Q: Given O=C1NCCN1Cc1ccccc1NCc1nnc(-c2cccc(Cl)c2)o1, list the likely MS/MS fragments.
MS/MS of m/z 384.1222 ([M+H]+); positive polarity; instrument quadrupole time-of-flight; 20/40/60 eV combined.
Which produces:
{"peaks": [[91.0554, 24, "C7H7+"], [99.0565, 21, "C4H7N2O+"], [106.0663, 3, "C7H8N+"], [111.0007, 4, "C6H4Cl+"], [117.0582, 5, "C8H7N+"], [118.0662, 60, "C8H8N+"], [120.0820, 10, "C8H10N+"], [138.9963, 8], [181.0175, 13, "C8H6ClN2O+"], [204.1143, 21], [298.0756, 100, "C16H13ClN3O+"]]}
Ion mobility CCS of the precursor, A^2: 192.5
